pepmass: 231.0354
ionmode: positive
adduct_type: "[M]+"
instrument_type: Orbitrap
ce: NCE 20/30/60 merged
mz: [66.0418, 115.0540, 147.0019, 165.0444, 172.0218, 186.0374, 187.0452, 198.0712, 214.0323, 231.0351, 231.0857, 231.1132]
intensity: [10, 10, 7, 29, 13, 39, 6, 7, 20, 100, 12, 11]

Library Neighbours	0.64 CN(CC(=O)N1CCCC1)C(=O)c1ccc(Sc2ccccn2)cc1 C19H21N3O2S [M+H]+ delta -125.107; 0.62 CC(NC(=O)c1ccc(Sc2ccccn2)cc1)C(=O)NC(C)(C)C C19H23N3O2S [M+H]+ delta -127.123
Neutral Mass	231.0354
Formula	C12H9NO2S
Fragments	214.0323 C12H8NOS+; 187.0452 C11H9NS+; 186.0374 C11H8NS+; 172.0218 C10H6NS+
Neutral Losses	CO2 (carbon dioxide) to 187.0452
Class	N-alkylindoles
Smiles	Cn1c2ccccc2c2cc(C(=O)O)sc21
